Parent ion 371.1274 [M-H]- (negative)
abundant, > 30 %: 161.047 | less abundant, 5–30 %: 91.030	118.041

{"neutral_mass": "372.1335", "candidate_formulas": "C19H21ClN4O2 (-1.7 ppm), C11H23Cl2FN8O (-2.5 ppm), C20H16N6O2 (+3.2 ppm), C16H21F5O4 (-3.6 ppm), C9H21F5N6O2S (-5.4 ppm); 106 CHNOPSFCl formulas within 10 ppm", "formula": "C20H16N6O2", "fragments": "161.047 C7H5N4O-; 118.041 C6H4N3-", "rdbe": "16", "smiles": "n1cc(C(N)=O)c2nccc(C(=O)Nc3cc(-c4ccncc4)ccc3C)n12", "name": "N7-[2-methyl-5-(pyridin-4-yl)phenyl]pyrazolo[1,5-a]pyrimidine-3,7-dicarboxamide", "instrument": "Bruker timsTOF Pro 2", "collision_energy": "40 eV", "ccs": "196.0"}
